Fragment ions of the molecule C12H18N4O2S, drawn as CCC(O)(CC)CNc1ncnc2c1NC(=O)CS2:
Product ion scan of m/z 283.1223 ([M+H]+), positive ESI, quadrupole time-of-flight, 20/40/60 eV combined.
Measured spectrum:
mz,intensity,formula
109.0401,16,
114.0122,4,
119.0357,12,C5H3N4+
141.0235,11,C4H5N4S+
153.0234,23,C5H5N4S+
154.0343,5,
155.0390,11,C5H7N4S+
162.0915,3,
183.0341,42,C6H7N4OS+
185.0316,3,
195.0339,16,C7H7N4OS+
196.0467,5,
223.0657,4,C9H11N4OS+
265.1125,100,C12H17N4OS+
283.1230,24,C12H19N4O2S+
